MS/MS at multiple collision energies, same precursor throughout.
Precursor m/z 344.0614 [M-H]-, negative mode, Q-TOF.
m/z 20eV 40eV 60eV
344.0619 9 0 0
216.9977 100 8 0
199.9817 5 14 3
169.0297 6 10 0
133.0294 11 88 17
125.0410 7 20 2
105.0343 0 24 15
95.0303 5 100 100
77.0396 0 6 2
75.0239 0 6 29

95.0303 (C6H4F-) becomes the base peak at high energy, while 216.9977 (C8H6FO4S-) holds that role at low energy.
1. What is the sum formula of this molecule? C14H16FNO6S
2. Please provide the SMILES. COC(=O)c1c(F)cccc1S(=O)(=O)N1CCCC1(C)C(=O)O
3. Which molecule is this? 1-[3-fluoro-2-(methoxycarbonyl)benzenesulfonyl]-2-methylpyrrolidine-2-carboxylic acid
